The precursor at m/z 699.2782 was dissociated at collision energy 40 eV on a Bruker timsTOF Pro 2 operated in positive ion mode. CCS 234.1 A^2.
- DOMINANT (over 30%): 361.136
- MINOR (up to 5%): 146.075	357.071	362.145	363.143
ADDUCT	[2M+Na]+
FORMULA	C14H21F3N2O4
SMILES	FC(F)(F)CN1CC(C(=O)N2CCOCC2CCOC)CC1=O
